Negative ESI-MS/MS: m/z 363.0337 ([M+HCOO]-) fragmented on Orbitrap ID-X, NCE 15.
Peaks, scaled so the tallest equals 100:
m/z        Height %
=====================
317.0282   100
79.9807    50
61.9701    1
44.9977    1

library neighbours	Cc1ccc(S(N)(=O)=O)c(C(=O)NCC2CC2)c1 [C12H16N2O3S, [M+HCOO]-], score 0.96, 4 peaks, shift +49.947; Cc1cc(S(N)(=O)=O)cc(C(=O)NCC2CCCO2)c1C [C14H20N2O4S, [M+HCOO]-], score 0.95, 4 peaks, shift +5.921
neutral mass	318.0354
candidate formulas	C11H12ClFN4O2S (+0.5 ppm), C16H11FO4S (-2.2 ppm), C10H10F4O7 (-2.4 ppm), C7H10F3N4O5P (+4.4 ppm), C10H16ClFO6S (+4.7 ppm); 44 CHNOPSFCl formulas within 5 ppm
formula	C11H12ClFN4O2S
precursor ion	C12H13ClFN4O4S-
fragments	317.0282 C11H11ClFN4O2S-, 79.9807 H2NO2S-
smiles	NS(=O)(=O)CCc1cn(Cc2ccc(F)c(Cl)c2)nn1
